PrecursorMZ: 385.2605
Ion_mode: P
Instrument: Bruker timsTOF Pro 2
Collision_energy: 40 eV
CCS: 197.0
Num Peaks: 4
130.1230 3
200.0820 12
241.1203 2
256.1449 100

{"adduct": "[M+H]+", "neutral_mass": "384.2525", "fragments": "256.1449 C15H18N3O+; 200.0820 C11H10N3O+; 130.1230 C7H16NO+", "formula": "C22H32N4O2", "groups": "methoxy; urea; benzene ring; piperidine; pyrazole", "smiles": "COCC1CCCN(C(=O)Nc2cc(C(C)(C)C)nn2-c2ccccc2C)C1", "name": "N-[3-tert-butyl-1-(2-methylphenyl)-1H-pyrazol-5-yl]-3-(methoxymethyl)piperidine-1-carboxamide"}
